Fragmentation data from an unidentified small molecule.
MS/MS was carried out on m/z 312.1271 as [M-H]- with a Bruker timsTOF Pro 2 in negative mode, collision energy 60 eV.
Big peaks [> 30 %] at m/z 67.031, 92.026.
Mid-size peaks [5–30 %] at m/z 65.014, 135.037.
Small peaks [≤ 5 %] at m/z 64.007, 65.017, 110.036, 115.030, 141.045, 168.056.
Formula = C16H16FN5O
Smiles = N#Cc1ccc(N2CCCC(NC(=O)c3cn[nH]c3)C2)c(F)c1
